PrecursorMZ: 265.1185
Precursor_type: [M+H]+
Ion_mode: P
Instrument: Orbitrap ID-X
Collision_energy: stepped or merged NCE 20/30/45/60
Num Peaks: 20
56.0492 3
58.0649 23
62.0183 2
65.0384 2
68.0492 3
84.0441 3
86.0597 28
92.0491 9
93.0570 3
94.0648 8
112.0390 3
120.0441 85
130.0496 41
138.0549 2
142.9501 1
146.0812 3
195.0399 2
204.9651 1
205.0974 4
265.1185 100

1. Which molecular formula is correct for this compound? C13H16N2O4
2. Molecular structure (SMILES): O=C(O)CC1COCCN1C(=O)Cc1ccncc1
